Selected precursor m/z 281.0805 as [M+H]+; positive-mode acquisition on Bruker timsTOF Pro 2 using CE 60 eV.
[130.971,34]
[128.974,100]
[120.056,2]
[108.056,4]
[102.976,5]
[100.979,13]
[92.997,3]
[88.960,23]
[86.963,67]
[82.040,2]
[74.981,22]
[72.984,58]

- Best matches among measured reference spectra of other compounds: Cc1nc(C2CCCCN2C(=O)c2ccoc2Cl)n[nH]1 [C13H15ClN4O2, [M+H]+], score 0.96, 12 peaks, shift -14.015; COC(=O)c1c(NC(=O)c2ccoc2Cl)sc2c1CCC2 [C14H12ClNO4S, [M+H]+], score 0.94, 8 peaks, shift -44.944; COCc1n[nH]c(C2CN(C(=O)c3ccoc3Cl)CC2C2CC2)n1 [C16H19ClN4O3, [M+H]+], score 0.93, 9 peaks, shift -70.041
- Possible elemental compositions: C12H13ClN4O2 (+1.9 ppm), C10H14F6S (+4.2 ppm), C10H9F5N4 (-5.4 ppm), C9H16F4O3S (-8.6 ppm); 44 CHNOPSFCl formulas within 10 ppm
- What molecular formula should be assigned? C12H13ClN4O2
- Anyone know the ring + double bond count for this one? 8
- Output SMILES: O=C(c1ccoc1Cl)N1CCCCC1c1nc[nH]n1
- Compound: 1-(2-chlorofuran-3-carbonyl)-2-(1H-1,2,4-triazol-3-yl)piperidine
